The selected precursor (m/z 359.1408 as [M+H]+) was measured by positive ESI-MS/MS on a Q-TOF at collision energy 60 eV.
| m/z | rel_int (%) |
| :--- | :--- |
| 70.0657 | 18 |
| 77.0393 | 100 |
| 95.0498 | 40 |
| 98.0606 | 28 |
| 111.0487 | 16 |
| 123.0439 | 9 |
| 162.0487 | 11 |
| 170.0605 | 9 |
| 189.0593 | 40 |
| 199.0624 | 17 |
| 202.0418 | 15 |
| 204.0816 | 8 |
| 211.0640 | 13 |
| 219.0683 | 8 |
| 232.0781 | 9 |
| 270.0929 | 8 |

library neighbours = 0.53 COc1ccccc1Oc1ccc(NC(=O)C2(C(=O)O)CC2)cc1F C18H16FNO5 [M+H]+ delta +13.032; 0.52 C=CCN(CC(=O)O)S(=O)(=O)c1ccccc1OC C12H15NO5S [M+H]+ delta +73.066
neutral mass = 358.1329
candidate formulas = C10H21F2N6O4P (+1.5 ppm), C12H16F6N6 (-1.5 ppm), C19H19FN2O4 (+1.8 ppm), C17H18F4N2O2 (+8.6 ppm); 94 CHNOPSFCl formulas within 10 ppm
formula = C19H19FN2O4
fragments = 232.0781 C13H11FNO2+, 199.0624 C12H9NO2+, 189.0593 C11H8FNO+, 162.0487 C10H7FO+, 123.0439 C7H7O2+, 111.0487 C6H6FN+, 98.0606 C5H8NO+, 70.0657 C4H8N+
smiles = COc1ccccc1Oc1ccc(NC(=O)C2CCC(=O)NC2)cc1F
